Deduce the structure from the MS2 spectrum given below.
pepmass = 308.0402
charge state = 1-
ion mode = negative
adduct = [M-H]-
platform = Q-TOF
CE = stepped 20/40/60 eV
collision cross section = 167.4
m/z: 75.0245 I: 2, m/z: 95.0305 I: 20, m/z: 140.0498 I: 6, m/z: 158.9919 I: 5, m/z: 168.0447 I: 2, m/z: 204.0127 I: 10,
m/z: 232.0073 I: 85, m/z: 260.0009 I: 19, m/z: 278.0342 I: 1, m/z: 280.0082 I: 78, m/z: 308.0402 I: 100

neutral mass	309.0471
neutral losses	C2H4 (ethylene) to 280.0082
formula	C14H12FNO4S
groups	aniline nitrogen; sulfonamide; benzene ring; aryl fluoride
smiles	O=S(=O)(Nc1ccc2c(c1)OCCO2)c1ccccc1F
